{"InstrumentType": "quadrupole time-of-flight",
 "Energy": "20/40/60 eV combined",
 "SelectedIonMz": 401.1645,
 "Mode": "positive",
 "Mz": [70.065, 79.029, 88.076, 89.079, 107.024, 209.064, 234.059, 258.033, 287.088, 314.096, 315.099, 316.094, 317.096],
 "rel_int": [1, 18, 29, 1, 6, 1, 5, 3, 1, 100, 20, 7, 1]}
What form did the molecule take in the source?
[M+H]+
Based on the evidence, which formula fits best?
C20H24N4O3S
Annotated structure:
CC1(C)CCc2c(sc(NC(=O)c3cnccn3)c2C(=O)N2CCOCC2)C1
